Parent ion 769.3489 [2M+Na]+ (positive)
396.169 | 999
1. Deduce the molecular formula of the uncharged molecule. C23H23N3O2
2. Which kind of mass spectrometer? Bruker timsTOF Pro 2
3. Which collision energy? 20 eV
4. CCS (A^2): 286.1
